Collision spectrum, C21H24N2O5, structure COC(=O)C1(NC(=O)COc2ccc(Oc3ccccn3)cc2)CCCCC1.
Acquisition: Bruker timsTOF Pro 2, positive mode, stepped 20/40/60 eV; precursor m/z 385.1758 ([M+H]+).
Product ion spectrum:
strong (>30%): 385.176 325.155 200.071 170.061 110.097
medium (5-30%): 353.150 245.092 188.071 172.076 98.097 81.070 78.034
CCS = 185.2
